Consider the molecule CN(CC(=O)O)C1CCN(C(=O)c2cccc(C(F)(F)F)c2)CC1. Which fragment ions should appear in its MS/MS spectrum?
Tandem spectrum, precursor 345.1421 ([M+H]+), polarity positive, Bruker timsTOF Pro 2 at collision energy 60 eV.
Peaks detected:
strong (>30%): 173.0215 [C8H4F3O+] 145.0266 [C7H4F3+] 109.0450 [C7H6F+]
weak (<5%): 135.0555 [C7H7N2O+] 83.0296
